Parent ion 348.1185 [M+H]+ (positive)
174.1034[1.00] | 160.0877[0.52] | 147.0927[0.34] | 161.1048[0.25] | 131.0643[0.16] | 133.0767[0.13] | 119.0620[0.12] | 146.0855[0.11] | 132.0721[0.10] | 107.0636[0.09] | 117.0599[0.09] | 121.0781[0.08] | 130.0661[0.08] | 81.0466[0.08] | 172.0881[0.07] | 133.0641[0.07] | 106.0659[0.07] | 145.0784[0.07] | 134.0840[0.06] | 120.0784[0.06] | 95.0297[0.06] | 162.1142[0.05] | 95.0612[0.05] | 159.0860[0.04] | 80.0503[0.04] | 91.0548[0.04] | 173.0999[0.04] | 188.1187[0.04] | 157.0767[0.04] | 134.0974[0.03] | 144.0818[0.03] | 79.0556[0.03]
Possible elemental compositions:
C17H18FN3O2S (+2.4 ppm), C14H16F3N3O4 (+5.6 ppm), C14H14FN7O3 (-8.6 ppm), C13H22Cl2F3N3 (-8.8 ppm); 77 CHNOPSFCl formulas within 10 ppm
Determine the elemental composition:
C17H18FN3O2S
Main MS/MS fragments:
162.1142 C10H14N2+, 134.0840 C8H10N2+, 95.0297 C6H4F+
Canonical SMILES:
Cn1nccc1C1=CC2CCC(C1)N2S(=O)(=O)c1cccc(F)c1
Instrument:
Bruker timsTOF Pro 2
Energy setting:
60 eV
CCS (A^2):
180.7
